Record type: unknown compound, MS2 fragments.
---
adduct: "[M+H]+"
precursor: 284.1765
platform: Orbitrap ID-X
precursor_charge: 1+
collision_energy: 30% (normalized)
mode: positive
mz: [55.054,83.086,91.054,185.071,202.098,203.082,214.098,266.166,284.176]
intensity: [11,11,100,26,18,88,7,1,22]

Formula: C17H21N3O
Smiles: CC1(C)CCCN1C(=O)c1ccn(Cc2ccccc2)n1
